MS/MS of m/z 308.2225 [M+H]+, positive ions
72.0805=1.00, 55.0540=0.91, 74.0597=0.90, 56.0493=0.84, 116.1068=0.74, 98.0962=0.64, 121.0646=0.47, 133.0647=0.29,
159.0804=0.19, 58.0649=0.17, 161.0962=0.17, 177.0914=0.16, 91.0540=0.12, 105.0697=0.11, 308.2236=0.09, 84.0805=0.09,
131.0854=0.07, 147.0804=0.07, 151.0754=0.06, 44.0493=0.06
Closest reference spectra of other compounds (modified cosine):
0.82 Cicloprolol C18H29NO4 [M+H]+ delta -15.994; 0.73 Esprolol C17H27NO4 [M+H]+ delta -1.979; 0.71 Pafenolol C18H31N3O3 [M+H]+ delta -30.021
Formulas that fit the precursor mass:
C18H29NO3 (+1.6 ppm), C15H30FNO4 (-2.2 ppm), C16H31F2NS (+2.3 ppm), C13H30ClN5O (+4.3 ppm); 6 CHNOPSFCl formulas within 5 ppm
Based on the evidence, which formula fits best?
C18H29NO3
What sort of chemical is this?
Tyrosols and derivatives
Name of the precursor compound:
Levobetaxolol
Structure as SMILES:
CC(C)NCC(O)COc1ccc(CCOCC2CC2)cc1
MS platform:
Orbitrap ID-X
Which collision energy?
NCE 45
